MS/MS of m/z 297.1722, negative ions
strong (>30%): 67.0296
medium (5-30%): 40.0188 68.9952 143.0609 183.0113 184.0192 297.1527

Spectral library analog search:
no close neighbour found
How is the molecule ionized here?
[M-H]-
Formulas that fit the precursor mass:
C17H22N4O (+0.4 ppm), C13H27FO6 (+1.0 ppm), C9H26N6O3S (+2.6 ppm), C14H23FN4O2 (-3.4 ppm); 8 CHNOPSFCl formulas within 5 ppm
Formula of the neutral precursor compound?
C17H22N4O
MS2 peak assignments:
67.0296 C3H3N2-, 40.0188 C2H2N-
Structure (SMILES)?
O=C(NC1CCN(CCc2ccccc2)CC1)c1ccn[nH]1
MS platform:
Orbitrap ID-X
Energy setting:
NCE 45%
